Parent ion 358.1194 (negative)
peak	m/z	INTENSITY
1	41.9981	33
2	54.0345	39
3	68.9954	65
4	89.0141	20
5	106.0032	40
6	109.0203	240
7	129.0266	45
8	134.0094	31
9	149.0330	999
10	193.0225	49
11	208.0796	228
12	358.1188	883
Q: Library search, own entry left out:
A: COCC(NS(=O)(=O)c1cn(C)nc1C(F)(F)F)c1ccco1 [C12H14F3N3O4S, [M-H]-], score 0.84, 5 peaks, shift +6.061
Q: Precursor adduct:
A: [M-H]-
Q: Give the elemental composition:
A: C16H20F3N3OS
Q: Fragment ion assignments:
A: 208.0796 C11H14NOS-; 149.0330 C5H4F3N2-; 129.0266 C5H3F2N2-; 109.0203 C5H2FN2-; 68.9954 CF3-
Q: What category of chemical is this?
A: Azoles / Pyrazoles
Q: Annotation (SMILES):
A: CC(C)CC(C)c1sccc1NC(=O)c1cn(C)nc1C(F)(F)F
Q: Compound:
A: Penthiopyrad
Q: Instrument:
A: Orbitrap ID-X
Q: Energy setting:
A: NCE 20/30/60 merged
